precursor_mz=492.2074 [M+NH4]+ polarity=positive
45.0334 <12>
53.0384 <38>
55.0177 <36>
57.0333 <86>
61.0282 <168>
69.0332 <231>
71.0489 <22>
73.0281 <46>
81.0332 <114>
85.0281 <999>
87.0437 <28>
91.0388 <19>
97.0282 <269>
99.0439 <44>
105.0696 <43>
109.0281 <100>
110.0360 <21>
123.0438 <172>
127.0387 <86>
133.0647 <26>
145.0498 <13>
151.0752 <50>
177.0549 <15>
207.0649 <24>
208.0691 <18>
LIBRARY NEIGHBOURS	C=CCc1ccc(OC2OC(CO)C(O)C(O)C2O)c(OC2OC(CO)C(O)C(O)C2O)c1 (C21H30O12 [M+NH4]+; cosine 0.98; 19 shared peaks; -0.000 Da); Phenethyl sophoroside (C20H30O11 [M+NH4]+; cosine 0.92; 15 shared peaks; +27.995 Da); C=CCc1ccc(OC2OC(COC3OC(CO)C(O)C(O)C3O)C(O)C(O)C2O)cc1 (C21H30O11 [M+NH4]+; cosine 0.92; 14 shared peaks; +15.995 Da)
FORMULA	C21H30O12
FRAGMENTS	123.0438 C7H7O2+, 97.0282 C5H5O2+, 85.0281 C4H5O2+, 69.0332 C4H5O+, 61.0282 C2H5O2+
CLASS	Organic oxygen compounds > Organooxygen compounds > Carbohydrates and carbohydrate conjugates
GROUPS	phenol, alcohol, glycoside, benzene ring
SMILES	C=CCc1ccc(OC2OC(COC3OC(CO)C(O)C(O)C3O)C(O)C(O)C2O)c(O)c1
INSTRUMENT	Orbitrap ID-X
COLLISION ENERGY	NCE 60%
